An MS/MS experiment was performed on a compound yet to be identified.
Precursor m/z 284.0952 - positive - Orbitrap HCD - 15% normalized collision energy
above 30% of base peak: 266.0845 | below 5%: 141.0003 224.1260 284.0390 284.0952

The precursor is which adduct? [M+H]+
Neutral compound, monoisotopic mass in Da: 283.0878
Elemental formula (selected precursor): C13H18NO4S+
Fragmentation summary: 266.0845 C13H16NO3S+
m/z 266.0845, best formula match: C13H16NO3S+
Which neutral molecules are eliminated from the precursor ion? H2O (water) to 266.0845
Assigned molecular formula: C13H17NO4S
Count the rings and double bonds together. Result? 6
Groups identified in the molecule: carboxylic acid; sulfonamide; benzene ring; piperidine
Please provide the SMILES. c1(S(=O)(=O)N2CCCC(CC(=O)O)C2)ccccc1
